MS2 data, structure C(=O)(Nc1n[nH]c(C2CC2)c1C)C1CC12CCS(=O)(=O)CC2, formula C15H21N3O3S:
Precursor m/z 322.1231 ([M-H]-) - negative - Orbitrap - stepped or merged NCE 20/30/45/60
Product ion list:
    63.9619=37
    64.9697=15
    136.0874=42
    162.0667=13
    178.0981=5
    246.1245=2
    256.1451=16
    258.1607=38
    322.1229=100
